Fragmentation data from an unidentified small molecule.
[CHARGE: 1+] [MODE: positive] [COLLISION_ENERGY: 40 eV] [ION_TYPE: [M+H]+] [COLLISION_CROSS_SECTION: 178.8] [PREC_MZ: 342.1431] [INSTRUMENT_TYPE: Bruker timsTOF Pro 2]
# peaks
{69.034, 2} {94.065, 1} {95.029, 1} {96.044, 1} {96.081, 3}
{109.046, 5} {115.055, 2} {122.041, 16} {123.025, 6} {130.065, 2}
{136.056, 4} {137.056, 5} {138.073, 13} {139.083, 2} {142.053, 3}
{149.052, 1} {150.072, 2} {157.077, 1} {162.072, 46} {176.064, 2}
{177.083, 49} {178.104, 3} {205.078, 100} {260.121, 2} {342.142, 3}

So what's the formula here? C16H18F3N3O2
What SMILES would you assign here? FC(F)COCCN1CC(C)(c2nnc(-c3ccccc3F)o2)C1
